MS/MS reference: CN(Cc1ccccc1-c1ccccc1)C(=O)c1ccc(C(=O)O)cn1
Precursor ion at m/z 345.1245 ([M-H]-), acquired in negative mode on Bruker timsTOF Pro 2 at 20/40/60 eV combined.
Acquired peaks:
(345.125 54) [C21H17N2O3-]
(301.135 100) [C20H17N2O-]
(273.140 17) [C19H17N2-]
(222.092 8) [C15H12NO-]
(165.071 10) [C13H9-]
(153.072 52) [C12H9-]
(135.057 7) [C7H7N2O-]
(119.062 5) [C7H7N2-]
